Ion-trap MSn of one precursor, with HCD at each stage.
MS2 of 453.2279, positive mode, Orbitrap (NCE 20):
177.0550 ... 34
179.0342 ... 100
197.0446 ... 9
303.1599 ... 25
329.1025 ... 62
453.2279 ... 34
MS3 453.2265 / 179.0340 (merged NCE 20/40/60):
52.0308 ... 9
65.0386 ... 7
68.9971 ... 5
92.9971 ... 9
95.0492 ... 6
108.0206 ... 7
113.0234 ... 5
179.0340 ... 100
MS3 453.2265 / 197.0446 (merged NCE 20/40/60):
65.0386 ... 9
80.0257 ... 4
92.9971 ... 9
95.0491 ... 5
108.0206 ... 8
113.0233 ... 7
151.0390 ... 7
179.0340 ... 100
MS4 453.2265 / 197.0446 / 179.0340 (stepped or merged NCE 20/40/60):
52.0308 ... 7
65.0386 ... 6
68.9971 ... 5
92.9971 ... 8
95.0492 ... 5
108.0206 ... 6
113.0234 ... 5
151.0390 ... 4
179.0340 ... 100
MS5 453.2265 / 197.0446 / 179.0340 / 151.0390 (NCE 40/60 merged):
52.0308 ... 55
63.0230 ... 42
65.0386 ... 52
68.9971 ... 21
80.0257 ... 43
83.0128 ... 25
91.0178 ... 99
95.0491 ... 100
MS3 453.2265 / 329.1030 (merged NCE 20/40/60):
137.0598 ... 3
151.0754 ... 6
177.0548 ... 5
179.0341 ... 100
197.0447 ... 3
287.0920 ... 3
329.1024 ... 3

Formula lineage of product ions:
C27H33O6+, minus C18H26O2 gives C9H7O4+
C27H33O6+, minus C9H16 gives C18H17O6+
Question: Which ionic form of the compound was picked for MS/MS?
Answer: [M+H]+
Question: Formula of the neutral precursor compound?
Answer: C27H32O6
Question: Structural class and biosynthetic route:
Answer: Shikimates and Phenylpropanoids / Flavonoids / Flavanones
Question: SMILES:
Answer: C=C(C)C(CC=C(C)C)Cc1c(O)cc(OC)c2c1OC(c1ccc(O)cc1OC)CC2=O
Question: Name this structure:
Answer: (2S)-2'-methoxykurarinone
Question: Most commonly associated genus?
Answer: Sophora
